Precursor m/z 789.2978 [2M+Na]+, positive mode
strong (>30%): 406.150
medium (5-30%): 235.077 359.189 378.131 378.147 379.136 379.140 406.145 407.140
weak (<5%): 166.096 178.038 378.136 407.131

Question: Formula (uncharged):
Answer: C20H19F2N5O
Question: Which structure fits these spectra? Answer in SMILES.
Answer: N1(C(=O)Cc2ccc(-n3cnnn3)cc2)CCC(c2cccc(F)c2F)CC1
Question: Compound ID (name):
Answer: 1-[4-(2,3-difluorophenyl)piperidin-1-yl]-2-[4-(1H-1,2,3,4-tetrazol-1-yl)phenyl]ethan-1-one
Question: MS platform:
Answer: Bruker timsTOF Pro 2
Question: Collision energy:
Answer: 20/40/60 eV combined
Question: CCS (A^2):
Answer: 282.0
